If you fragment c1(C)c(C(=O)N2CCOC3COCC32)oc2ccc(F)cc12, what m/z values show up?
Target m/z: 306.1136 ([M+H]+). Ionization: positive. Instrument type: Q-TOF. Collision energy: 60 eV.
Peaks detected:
dominant (over 30%) at m/z 101.0388 [C8H5+] / 121.0452 [C8H6F+] / 177.0353 [C10H6FO2+].
intermediate (5 to 30%) at m/z 75.0229 [C6H3+] / 133.0451 [C9H6F+] / 149.0399 [C9H6FO+].
minor (up to 5%) at m/z 74.0152 / 95.0294 / 107.0288 [C7H4F+].
CCS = 165.7
